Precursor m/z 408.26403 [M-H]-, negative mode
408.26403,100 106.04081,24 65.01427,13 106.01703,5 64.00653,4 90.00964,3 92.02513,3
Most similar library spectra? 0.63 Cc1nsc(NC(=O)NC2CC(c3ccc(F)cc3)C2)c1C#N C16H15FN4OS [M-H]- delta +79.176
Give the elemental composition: C25H35N3O2
Main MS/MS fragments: 106.04081 C5H4N3-, 106.01703 C5H2N2O-, 90.00964 C4N3-, 65.01427 C3HN2-, 64.00653 C3N2-
Translate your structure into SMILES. CC1(O)CCC2C(CCC3C2CCC2(C)C(C(=O)Cn4cc(C#N)cn4)CCC32)C1
Which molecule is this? Zuranolone
MS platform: Orbitrap ID-X, MSn scans merged into one pseudo-MS2
Energy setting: stepped or merged NCE 20/40/60
